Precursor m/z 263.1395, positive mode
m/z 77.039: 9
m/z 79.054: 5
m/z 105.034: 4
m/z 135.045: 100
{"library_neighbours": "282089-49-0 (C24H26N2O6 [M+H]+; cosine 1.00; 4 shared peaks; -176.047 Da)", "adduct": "[M+H]+", "neutral_mass": "262.1317", "formula": "C14H18N2O3", "fragments": "135.045 C8H7O2+, 105.034 C7H5O+, 79.054 C6H7+, 77.039 C6H5+", "smiles": "CN(Cc1ccc2c(c1)OCO2)C(=O)C1CCNC1", "name": "N-[(1,3-dioxaindan-5-yl)methyl]-N-methylpyrrolidine-3-carboxamide", "instrument": "Bruker timsTOF Pro 2", "collision_energy": "40 eV", "ccs": "163.0"}
